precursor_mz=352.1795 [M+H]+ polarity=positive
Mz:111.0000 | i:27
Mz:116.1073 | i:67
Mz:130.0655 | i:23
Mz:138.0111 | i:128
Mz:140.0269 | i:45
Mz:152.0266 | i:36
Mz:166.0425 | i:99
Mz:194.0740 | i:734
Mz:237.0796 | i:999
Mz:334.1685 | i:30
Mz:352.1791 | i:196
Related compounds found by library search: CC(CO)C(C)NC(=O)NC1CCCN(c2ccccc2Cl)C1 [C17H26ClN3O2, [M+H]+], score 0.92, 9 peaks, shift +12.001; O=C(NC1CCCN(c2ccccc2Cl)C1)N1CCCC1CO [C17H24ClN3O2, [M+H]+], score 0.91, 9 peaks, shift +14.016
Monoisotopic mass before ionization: 351.1714
Determine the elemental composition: C18H26ClN3O2
Give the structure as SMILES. CN(CC1(CO)CC1)C(=O)NC1CCCN(c2ccccc2Cl)C1
Which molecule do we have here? 1-[1-(2-chlorophenyl)piperidin-3-yl]-3-{[1-(hydroxymethyl)cyclopropyl]methyl}-3-methylurea
Instrument: Bruker timsTOF Pro 2
Energy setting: stepped 20/40/60 eV
Collision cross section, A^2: 181.6
